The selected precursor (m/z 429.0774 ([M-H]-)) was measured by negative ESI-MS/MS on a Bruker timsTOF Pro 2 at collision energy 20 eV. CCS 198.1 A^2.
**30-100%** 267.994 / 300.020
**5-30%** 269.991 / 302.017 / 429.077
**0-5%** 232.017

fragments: 300.020 C13H12Cl2NO3-; 267.994 C12H8Cl2NO2-
formula: C22H20Cl2N2O3
smiles: COC(=O)C(Cc1c[nH]c2ccccc12)NC(=O)C1CC1c1ccc(Cl)cc1Cl
